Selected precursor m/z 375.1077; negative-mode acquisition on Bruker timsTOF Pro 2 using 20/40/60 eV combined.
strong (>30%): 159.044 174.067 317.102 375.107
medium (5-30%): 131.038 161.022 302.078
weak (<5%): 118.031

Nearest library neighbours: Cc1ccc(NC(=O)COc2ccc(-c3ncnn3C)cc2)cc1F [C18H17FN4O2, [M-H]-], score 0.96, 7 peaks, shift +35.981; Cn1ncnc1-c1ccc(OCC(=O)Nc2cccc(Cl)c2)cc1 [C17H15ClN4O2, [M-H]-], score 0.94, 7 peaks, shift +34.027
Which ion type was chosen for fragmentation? [M-H]-
Possible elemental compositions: C18H15F3N4O2 (+0.7 ppm), C13H29O6PS2 (+1.8 ppm), C15H16F4N4O3 (-2.3 ppm), C10H25ClN6O3S2 (+8.4 ppm), C21H12N8 (-9.3 ppm); 128 CHNOPSFCl formulas within 10 ppm
Candidate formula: C18H15F3N4O2
Please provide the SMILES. Cn1ncnc1-c1ccc(OCC(=O)Nc2cccc(C(F)(F)F)c2)cc1
